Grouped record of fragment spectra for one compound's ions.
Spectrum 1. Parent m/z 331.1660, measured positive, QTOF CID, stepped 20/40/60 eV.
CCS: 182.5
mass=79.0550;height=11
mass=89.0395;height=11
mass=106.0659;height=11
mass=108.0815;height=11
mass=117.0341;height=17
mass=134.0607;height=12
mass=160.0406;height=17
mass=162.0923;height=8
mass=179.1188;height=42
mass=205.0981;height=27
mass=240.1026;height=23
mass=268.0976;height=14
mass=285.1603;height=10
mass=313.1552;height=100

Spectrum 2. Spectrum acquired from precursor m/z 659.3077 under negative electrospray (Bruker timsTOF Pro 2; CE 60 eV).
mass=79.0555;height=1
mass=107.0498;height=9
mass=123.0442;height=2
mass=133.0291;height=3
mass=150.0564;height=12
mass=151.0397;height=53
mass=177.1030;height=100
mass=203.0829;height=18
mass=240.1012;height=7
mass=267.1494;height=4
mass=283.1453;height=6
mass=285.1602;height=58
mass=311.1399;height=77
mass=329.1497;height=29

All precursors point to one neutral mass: 330.1587 from 331.1660 as [M+H]+; 330.1575 from 659.3077 as [2M-H]-.
1. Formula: C18H22N2O4
2. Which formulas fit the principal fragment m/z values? from the [M+H]+ precursor, 313.1552 C18H21N2O3+, 240.1026 C15H14NO2+, 205.0981 C11H13N2O2+, 179.1188 C10H15N2O+, 160.0406 C9H6NO2+
3. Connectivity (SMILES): CCNC(=O)c1ccc(C)c(NC(=O)C2CC=CCC2C(=O)O)c1
